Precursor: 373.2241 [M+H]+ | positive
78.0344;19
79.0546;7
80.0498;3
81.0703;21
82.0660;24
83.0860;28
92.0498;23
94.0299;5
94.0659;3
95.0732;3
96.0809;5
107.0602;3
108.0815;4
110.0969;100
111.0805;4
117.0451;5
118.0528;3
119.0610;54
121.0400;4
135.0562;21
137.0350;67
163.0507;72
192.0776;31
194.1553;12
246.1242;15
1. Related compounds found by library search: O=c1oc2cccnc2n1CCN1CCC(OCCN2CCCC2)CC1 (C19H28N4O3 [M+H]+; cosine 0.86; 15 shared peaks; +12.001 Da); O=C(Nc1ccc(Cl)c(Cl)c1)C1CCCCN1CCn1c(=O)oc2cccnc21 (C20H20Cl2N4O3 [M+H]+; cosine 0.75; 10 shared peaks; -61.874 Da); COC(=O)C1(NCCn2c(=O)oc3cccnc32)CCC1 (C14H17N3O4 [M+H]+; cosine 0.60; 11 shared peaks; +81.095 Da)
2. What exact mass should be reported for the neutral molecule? 372.2161
3. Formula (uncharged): C20H28N4O3
4. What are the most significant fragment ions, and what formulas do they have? 192.0776 C9H10N3O2+, 163.0507 C8H7N2O2+, 137.0350 C6H5N2O2+, 119.0610 C7H7N2+, 110.0969 C7H12N+, 92.0498 C6H6N+, 83.0860 C6H11+, 82.0660 C5H8N+
5. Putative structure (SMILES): O=C(CC1CCCC1)NC1CCN(CCn2c(=O)oc3cccnc32)CC1
6. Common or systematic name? 2-cyclopentyl-N-[1-(2-{2-oxo-2H,3H-[1,3]oxazolo[4,5-b]pyridin-3-yl}ethyl)piperidin-4-yl]acetamide
7. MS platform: Bruker timsTOF Pro 2
8. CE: 60 eV
9. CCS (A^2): 185.0
